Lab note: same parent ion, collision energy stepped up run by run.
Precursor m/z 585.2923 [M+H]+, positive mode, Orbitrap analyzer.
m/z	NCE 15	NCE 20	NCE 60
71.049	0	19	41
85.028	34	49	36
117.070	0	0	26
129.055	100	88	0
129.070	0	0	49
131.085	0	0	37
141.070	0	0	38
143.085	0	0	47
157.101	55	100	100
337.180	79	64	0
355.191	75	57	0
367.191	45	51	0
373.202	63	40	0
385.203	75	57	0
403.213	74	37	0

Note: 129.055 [C6H9O3+] is the top peak at low CE, replaced by 157.101 [C12H13+] once the energy is high.
- Determine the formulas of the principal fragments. 403.213 C23H31O6+, 385.203 C23H29O5+, 373.202 C22H29O5+, 367.191 C23H27O4+, 355.191 C22H27O4+, 157.101 C12H13+, 143.085 C11H11+, 141.070 C11H9+
- What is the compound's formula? C29H44O12
- Metabolite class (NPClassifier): Terpenoids; Steroids; Cardenolides
- Putative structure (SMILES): CC1OC(OC2CC(O)C3(CO)C4C(O)CC5(C)C(C6=CC(=O)OC6)CCC5(O)C4CCC3(O)C2)C(O)C(O)C1O
- Structure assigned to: ouabain
- Organisms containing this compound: Strophanthus kombe, Strophanthus gratus, Acokanthera schimperi and others
